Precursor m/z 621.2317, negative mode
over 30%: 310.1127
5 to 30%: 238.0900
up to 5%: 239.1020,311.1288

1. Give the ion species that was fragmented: [2M-H]-
2. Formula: C15H21NO4S
3. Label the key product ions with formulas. 310.1127 C15H20NO4S-, 238.0900 C12H16NO2S-
4. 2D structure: c1(C)cc(C)c(S(=O)(=O)N(CCC(=O)O)C2CC2)c(C)c1
5. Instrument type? Bruker timsTOF Pro 2
6. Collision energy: 20 eV
7. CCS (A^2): 234.2
